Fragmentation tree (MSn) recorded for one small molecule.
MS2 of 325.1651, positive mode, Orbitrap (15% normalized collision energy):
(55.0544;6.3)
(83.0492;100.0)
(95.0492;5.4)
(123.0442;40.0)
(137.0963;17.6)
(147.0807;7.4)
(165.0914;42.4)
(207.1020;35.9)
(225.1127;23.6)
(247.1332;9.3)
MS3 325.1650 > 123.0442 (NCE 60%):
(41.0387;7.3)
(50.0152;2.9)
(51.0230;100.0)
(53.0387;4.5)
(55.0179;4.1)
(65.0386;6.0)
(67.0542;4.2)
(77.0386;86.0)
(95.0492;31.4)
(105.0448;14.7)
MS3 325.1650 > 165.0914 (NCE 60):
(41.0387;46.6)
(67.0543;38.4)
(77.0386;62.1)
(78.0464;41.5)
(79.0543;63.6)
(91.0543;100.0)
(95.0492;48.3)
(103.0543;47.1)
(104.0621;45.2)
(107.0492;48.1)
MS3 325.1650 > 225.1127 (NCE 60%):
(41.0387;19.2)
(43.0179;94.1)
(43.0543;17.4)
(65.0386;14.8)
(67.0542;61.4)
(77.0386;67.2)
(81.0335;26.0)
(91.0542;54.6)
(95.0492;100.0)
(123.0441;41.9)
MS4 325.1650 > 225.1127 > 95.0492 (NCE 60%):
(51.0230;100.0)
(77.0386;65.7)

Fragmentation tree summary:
C17H25O6+ -(C10H18O4)-> C7H7O2+
C17H25O6+ -(C7H12O4)-> C10H13O2+
C17H25O6+ -(C5H8O2)-> C12H17O4+ -(C6H10O3)-> C6H7O+
Question: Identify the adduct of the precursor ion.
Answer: [M+H]+
Question: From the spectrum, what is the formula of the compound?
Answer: C17H24O6
Question: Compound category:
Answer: Prenol lipids / Monoterpenoids
Question: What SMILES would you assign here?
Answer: C1(=O)C(CO)=CC(OC(=O)C(C)=CC)C(C(C)C)C1OC(C)=O
